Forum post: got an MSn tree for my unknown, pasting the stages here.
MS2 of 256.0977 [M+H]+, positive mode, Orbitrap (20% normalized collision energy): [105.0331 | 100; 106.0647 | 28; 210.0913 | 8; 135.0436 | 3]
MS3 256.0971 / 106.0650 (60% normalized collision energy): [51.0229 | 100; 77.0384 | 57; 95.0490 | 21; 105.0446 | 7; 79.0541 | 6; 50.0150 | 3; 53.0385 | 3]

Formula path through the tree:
C15H14NO3+, minus C8H6O3 gives C7H8N+
Write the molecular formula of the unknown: C15H13NO3. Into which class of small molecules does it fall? Benzenoids > Benzene and substituted derivatives > Benzoic acids and derivatives. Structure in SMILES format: O=C(NC(C(=O)O)c1ccccc1)c1ccccc1.
